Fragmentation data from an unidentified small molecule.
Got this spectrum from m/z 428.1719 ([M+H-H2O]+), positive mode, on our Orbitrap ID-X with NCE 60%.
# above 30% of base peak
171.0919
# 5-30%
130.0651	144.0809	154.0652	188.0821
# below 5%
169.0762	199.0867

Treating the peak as [M+H-H2O]+ leaves a neutral of 428.1719 + 17.0033 = 445.1752 Da.
Only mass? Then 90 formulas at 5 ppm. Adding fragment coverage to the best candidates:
C15H25FN9O4P +0.2 ppm, 100%
C24H23N5O4 +0.4 ppm, 100%
C18H29Cl2N7O2 -1.8 ppm, 100%
C16H27N7O6S +1.9 ppm, 100%
C21H24FN5O5 -2.2 ppm, 100%
Parsimony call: C24H23N5O4 (+0.4 ppm, RDBE 16) beats C18H29Cl2N7O2, which covers the fragments equally but needs more heteroatom kinds.
Reading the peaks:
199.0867 C12H11N2O+, loss of C12H11N3O2
188.0821 C10H10N3O+, loss of C14H12N2O2
171.0919 C11H11N2+, loss of C13H11N3O3
169.0762 C11H9N2+, loss of C13H13N3O3
154.0652 C11H8N+, loss of C13H14N4O3
144.0809 C10H10N+, loss of C14H12N4O3
130.0651 C9H8N+, loss of C15H14N4O3
Which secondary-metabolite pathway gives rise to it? Alkaloids > Anthranilic acid alkaloids > Quinazoline alkaloids
Genus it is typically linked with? Aspergillus
Name: Fumiquinazoline a; Formula: C24H23N5O4; SMILES: CC1NC2N(C1=O)c1ccccc1C2(O)CC1C(=O)NC(C)c2nc3ccccc3c(=O)n21
